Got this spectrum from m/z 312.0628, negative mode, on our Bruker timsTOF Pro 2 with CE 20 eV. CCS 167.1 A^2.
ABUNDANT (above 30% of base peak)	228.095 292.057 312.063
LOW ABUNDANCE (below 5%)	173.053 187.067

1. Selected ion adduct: [M-H]-
2. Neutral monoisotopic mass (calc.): 313.0697
3. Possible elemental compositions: C13H13F2N3O2S (+1.3 ppm), C8H17ClN5O4P (-1.9 ppm), C10H12ClN7O3 (+3.4 ppm), C10H12ClF4N5 (-5.3 ppm), C10H17F2N3O2S2 (-9.4 ppm); 59 CHNOPSFCl formulas within 10 ppm
4. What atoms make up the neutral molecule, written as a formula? C13H13F2N3O2S
5. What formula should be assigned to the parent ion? C13H12F2N3O2S-
6. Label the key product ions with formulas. 292.057 C13H11FN3O2S-
7. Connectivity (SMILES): c1(C)nc(CC)cc(NS(=O)(=O)c2ccc(F)cc2F)n1
